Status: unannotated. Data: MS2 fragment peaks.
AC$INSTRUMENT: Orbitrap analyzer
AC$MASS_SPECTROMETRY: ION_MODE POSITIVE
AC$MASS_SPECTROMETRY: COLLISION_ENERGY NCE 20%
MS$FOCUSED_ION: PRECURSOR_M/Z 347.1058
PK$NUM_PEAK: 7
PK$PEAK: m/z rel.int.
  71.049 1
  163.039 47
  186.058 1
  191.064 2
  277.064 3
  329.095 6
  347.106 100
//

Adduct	[M+H]+
Neutral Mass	346.0987
Precursor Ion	C17H19N2O4S+
Fragments	329.095 C17H17N2O3S+; 277.064 C13H13N2O3S+; 163.039 C9H7O3+
Neutral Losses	H2O (water) to 329.095
Formula	C17H18N2O4S
Rdbe	10
Groups	carboxylic acid; amide; benzene ring; thiazole
Smiles	O=C(O)Cc1cccc(C(=O)Nc2ncc(CC3CCCO3)s2)c1
